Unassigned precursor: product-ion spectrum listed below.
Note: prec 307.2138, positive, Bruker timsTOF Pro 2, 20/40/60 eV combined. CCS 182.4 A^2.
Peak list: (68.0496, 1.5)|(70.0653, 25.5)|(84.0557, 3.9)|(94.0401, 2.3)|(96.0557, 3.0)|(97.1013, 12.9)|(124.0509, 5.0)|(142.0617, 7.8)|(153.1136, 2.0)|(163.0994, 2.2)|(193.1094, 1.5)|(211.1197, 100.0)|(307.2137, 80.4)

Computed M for [M+H]+: 307.2138 - 1.0073 = 306.2065
Mass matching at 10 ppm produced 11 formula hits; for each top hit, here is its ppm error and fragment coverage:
C14H31N2O3P -2.3 ppm, 100%
C16H26N4O2 +3.1 ppm, 100%
C11H27ClN8 +5.9 ppm, 96%
Result: C16H26N4O2 (+3.1 ppm, RDBE 6). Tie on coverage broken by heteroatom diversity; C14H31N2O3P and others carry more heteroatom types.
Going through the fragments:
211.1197 C9H15N4O2+, loss of C7H12
142.0617 C5H8N3O2+, loss of C11H19N
124.0509 C5H6N3O+, loss of C11H21NO
97.1013 C7H13+, loss of C9H14N4O2
70.0653 C4H8N+, loss of C12H19N3O2; pyrrolinium (proline/pyrrolidine immonium)
Structural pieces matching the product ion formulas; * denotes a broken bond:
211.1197 *OCC(=O)Nc1ccn(C2CCNC2)n1
142.0617 *OCC(=O)Nc1ccn(*)n1
124.0509 *CC(=O)Nc1ccn(*)n1
97.1013 *C1CCCCC1C
We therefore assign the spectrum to CC1CCCCC1OCC(=O)Nc1ccn(C2CCNC2)n1, a compound of formula C16H26N4O2.
Stereochemistry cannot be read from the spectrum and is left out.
